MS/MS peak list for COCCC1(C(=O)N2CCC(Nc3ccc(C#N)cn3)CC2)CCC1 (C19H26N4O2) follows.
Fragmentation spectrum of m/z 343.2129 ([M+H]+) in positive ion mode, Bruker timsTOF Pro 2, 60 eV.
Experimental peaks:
m=67.0542 i=4 <C5H7+>
m=77.0388 i=18 <C6H5+>
m=79.0545 i=89 <C6H7+>
m=81.0700 i=100 <C6H9+>
m=110.0606 i=29 <C6H8NO+>
m=158.0715 i=17 <C9H8N3+>
m=164.1068 i=9 <C10H14NO+>
m=186.1048 i=3
CCS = 186.5
